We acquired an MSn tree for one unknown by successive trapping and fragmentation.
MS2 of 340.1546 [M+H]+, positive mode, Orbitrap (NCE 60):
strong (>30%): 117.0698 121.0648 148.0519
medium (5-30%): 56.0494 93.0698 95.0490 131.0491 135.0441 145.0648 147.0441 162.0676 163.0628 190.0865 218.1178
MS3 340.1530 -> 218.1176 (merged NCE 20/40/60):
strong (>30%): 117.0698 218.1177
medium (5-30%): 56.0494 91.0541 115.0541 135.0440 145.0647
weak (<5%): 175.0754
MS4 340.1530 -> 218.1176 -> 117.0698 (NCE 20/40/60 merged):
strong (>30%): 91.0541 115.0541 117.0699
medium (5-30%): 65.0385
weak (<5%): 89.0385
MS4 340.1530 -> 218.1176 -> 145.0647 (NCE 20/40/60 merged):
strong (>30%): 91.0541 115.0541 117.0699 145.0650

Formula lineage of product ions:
C20H22NO4+ -(C7H6O2)-> C13H16NO2+ -(C4H7NO2)-> C9H9+
C20H22NO4+ -(C7H6O2)-> C13H16NO2+ -(C3H7NO)-> C10H9O+
FORMULA	C20H21NO4
SMILES	CC(Oc1ccccc1)C(=O)N1CCC(c2ccc3c(c2)OCO3)C1
